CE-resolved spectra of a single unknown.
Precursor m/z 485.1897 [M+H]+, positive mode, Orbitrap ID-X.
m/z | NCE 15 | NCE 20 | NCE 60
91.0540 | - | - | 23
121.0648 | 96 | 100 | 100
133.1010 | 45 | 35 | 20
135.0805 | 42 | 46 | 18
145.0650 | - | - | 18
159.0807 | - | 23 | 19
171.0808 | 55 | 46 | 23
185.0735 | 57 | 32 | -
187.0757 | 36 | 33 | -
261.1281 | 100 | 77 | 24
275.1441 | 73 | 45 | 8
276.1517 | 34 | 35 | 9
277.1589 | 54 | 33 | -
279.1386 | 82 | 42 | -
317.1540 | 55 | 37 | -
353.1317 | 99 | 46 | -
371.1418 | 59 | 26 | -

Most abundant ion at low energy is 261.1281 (C16H18FO2+); at high energy it is 121.0648 (C8H9O+).
Q: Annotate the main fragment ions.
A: 371.1418 C19H25ClFO4+, 353.1317 C19H23ClFO3+, 279.1386 C16H20FO3+, 276.1517 C17H21FO2+, 275.1441 C17H20FO2+, 261.1281 C16H18FO2+, 187.0757 C12H11O2+, 159.0807 C11H11O+
Q: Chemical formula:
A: C25H31ClF2O5
Q: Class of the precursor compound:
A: Pregnane steroids
Q: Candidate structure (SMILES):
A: CCC(=O)OC1(C(=O)CCl)C(C)CC2C3CC(F)C4=CC(=O)C=CC4(C)C3(F)C(O)CC21C
Q: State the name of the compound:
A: Halobetasol propionate
